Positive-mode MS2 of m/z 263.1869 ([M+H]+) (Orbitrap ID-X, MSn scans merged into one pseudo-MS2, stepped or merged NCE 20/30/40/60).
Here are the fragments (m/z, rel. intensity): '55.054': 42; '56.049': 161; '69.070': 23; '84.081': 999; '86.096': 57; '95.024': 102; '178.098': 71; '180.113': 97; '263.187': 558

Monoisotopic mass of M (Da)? 262.1794. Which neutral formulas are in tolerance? C14H22N4O (+1.0 ppm), C14H30S2 (+2.8 ppm), C11H23FN4O2 (-3.4 ppm). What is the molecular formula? C14H22N4O. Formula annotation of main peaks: 95.024 C4H3N2O+, 84.081 C5H10N+, 56.049 C3H6N+. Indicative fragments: 84.081 = tetrahydropyridinium (piperidine type). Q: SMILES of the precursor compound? CC1(CNC(=O)c2cnn(C3CCCNC3)c2)CC1.
